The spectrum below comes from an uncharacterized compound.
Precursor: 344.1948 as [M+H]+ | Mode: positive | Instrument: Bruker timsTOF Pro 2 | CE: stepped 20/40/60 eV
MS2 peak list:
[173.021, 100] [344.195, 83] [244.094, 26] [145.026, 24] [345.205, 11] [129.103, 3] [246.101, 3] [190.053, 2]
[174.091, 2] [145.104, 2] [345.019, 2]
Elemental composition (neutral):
C17H24F3N3O
Compound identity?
N-[2-methyl-3-(4-methylpiperazin-1-yl)propyl]-3-(trifluoromethyl)benzamide
Resolved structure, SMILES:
CC(CNC(=O)c1cccc(C(F)(F)F)c1)CN1CCN(C)CC1
